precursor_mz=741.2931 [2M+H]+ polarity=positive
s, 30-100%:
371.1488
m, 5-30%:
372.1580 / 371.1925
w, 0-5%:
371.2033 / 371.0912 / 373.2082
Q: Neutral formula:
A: C17H18F4N4O
Q: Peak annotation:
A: 371.1488 C17H19F4N4O+
Q: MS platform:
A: Bruker timsTOF Pro 2
Q: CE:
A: 20 eV
Q: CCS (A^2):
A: 260.8
